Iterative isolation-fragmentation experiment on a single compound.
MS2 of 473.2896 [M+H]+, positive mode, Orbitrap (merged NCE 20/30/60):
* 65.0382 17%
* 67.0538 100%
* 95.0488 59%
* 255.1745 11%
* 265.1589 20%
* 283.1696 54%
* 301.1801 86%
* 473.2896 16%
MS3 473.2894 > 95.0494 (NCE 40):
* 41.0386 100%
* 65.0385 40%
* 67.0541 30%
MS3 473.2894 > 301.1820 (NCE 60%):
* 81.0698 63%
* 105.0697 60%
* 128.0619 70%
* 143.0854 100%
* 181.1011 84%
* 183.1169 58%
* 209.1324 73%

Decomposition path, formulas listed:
C28H41O6+ -(C22H34O5)-> C6H7O+
C28H41O6+ -(C9H16O3)-> C19H25O3+
{"formula": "C28H40O6", "np_class": "Terpenoids > Steroids", "name": "Dihydrowithaferin A", "smiles": "CC1=C(CO)C(=O)OC(C(C)C2CCC3C4CC5OC56C(O)CCC(=O)C6(C)C4CCC23C)C1", "main_genus": "Withania"}
